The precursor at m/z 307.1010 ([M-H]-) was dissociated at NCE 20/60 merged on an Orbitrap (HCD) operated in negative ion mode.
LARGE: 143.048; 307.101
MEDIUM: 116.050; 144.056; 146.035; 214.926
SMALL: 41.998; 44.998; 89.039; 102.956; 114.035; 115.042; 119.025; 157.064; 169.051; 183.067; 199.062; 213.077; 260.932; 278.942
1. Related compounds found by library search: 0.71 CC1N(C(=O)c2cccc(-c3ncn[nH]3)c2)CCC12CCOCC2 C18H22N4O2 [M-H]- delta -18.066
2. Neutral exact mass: 308.1085
3. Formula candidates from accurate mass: C14H14F2N4O2 (-0.7 ppm), C19H17ClN2 (+0.8 ppm), C9H15ClF2N8 (+2.1 ppm); 23 CHNOPSFCl formulas within 5 ppm
4. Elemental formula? C14H14F2N4O2
5. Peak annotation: 199.062 C10H7N4O-, 144.056 C8H6N3-, 143.048 C8H5N3-, 116.050 C8H6N-
6. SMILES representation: C1COC(C(F)F)CN1C(=O)c1ccc(-c2ncn[nH]2)cc1
